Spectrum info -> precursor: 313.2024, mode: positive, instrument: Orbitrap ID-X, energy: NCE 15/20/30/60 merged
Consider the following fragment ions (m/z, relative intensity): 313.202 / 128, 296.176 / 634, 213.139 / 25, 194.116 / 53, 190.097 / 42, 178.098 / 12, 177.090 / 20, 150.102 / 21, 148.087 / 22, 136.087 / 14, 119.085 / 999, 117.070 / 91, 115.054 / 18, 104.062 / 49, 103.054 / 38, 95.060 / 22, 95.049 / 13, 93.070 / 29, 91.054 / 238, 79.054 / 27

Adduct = [M+H]+
Formula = C18H24N4O
Groups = lactam; secondary amine; benzene ring; pyrazole
Smiles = CCc1cccc(CNC2CCC(=O)NC2c2cnn(C)c2)c1
